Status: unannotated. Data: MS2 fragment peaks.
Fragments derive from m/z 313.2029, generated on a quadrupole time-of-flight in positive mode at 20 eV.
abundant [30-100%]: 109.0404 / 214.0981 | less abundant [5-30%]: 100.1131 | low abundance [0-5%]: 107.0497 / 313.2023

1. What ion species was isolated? [M+H]+
2. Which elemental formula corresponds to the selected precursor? C18H25N4O+
3. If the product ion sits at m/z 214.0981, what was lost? C6H13N
4. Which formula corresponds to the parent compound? C18H24N4O
5. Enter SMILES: CC1CCCCN1Cc1ccc(NC(=O)c2cnn(C)c2)cc1
6. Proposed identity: 1-methyl-N-{4-[(2-methylpiperidin-1-yl)methyl]phenyl}-1H-pyrazole-4-carboxamide
